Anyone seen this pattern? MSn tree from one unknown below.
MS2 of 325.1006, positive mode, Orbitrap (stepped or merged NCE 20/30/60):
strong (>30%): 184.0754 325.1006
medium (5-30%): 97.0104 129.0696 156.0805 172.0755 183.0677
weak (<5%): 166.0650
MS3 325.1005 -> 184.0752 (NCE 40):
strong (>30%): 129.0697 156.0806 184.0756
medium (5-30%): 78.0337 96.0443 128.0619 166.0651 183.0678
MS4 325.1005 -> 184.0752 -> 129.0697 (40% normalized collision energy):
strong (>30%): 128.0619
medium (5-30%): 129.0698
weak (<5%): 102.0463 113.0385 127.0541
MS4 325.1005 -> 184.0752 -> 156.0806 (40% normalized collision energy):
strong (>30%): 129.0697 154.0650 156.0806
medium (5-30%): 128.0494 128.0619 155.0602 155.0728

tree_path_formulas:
C18H17N2O2S+ -(C6H7NOS)-> C12H10NO+ -(C2HNO)-> C10H9+
C18H17N2O2S+ -(C6H7NOS)-> C12H10NO+ -(CO)-> C11H10N+
Adduct	[M+H]+
Formula	C18H16N2O2S
Smiles	O=C(Cc1ccsc1)NCc1cccnc1Oc1ccccc1
Name	N-[(2-PHENOXYPYRIDIN-3-YL)METHYL]-2-(THIOPHEN-3-YL)ACETAMIDE
